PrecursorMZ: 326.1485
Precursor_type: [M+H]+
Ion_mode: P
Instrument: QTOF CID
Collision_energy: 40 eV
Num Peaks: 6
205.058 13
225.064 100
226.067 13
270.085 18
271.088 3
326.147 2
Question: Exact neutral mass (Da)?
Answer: 325.1402
Question: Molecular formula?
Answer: C16H18F3N3O
Question: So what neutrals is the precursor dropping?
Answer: C4H8 (butene) to 270.085
Question: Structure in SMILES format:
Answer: CC(C)(C)NC(=O)CNc1cc(C(F)(F)F)nc2ccccc12
